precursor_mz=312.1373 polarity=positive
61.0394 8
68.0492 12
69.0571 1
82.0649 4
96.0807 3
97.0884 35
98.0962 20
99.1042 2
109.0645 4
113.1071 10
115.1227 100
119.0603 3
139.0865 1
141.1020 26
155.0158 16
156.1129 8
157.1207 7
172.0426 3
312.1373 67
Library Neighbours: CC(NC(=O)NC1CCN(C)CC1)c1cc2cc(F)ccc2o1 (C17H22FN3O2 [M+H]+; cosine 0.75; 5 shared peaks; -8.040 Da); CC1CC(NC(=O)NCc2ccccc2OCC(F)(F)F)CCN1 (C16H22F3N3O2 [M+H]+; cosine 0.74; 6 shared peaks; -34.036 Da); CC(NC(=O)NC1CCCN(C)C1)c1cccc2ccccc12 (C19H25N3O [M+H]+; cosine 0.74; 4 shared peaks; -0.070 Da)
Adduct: [M+H]+
Candidate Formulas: C14H21N3O3S (-1.1 ppm), C8H22N7O2PS (+2.2 ppm), C14H18F5NO (-2.7 ppm), C16H22ClNO3 (+3.9 ppm); 17 CHNOPSFCl formulas within 5 ppm
Formula: C14H21N3O3S
Groups: sulfonamide, urea, benzene ring
Smiles: Cc1ccc(S(=O)(=O)NC(=O)NN2CCCCCC2)cc1
Name: tolazamide
Instrument: Orbitrap ID-X
Collision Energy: NCE 20
